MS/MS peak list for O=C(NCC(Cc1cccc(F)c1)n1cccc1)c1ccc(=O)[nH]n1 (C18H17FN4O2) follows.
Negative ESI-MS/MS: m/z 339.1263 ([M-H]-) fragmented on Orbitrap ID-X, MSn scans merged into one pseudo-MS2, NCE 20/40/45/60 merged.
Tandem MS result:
41.003=88;41.998=14;44.998=4;49.008=4;66.034=4;67.019=8;95.025=100;123.020=4;149.022=3;150.030=40;339.125=18
